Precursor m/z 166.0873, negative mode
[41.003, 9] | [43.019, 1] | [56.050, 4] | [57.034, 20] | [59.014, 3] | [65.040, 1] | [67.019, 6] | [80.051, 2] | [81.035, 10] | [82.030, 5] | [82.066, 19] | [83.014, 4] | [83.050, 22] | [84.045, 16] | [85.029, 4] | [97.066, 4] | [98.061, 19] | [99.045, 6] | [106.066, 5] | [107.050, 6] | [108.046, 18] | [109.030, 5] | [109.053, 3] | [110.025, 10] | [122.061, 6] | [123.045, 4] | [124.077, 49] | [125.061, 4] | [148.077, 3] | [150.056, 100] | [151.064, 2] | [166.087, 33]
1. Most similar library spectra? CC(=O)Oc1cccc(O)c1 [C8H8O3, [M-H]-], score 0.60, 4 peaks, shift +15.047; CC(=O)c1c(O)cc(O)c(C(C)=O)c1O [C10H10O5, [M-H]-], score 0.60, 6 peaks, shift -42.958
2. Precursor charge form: [M-H]-
3. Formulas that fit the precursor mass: C9H13NO2 (-0.3 ppm), C4H14ClN5 (+4.8 ppm)
4. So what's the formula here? C9H13NO2
5. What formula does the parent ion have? C9H12NO2-
6. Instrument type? Orbitrap ID-X
7. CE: NCE 45
